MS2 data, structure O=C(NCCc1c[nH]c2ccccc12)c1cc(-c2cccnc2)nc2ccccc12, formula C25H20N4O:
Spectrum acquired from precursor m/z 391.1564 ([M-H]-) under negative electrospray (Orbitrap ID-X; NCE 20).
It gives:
391.1539|999,
248.0809|306,
223.0863|25,
205.0755|170,
186.0657|39,
185.0704|281,
160.0867|58,
41.9979|382
